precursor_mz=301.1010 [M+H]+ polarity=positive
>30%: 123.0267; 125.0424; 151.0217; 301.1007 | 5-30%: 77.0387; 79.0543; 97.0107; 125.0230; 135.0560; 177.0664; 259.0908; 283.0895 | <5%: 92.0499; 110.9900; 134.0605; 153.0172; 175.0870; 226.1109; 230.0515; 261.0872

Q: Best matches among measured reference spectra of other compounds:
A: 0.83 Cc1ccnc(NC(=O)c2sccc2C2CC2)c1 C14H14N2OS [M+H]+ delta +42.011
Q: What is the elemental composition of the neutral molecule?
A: C16H16N2O2S
Q: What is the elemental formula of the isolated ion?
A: C16H17N2O2S+
Q: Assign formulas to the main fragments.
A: 259.0908 C14H15N2OS+, 177.0664 C9H9N2O2+, 151.0217 C8H7OS+, 125.0424 C7H9S+, 123.0267 C7H7S+, 97.0107 C5H5S+, 79.0543 C6H7+, 77.0387 C6H5+
Q: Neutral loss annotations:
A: C2H2O (ketene) to 259.0908
Q: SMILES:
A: CC(=O)Nc1cccc(NC(=O)c2sccc2C2CC2)c1
Q: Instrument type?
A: Bruker timsTOF Pro 2
Q: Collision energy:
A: stepped 20/40/60 eV
Q: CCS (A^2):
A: 168.6
